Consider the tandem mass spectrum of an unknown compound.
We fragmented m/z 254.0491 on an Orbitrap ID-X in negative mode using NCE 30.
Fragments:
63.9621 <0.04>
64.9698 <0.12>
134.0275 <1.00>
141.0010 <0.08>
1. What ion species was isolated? [M-H]-
2. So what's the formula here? C11H13NO4S
3. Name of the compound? 3-[methyl(prop-2-en-1-yl)sulfamoyl]benzoic acid
4. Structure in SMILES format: C=CCN(C)S(=O)(=O)c1cccc(C(=O)O)c1
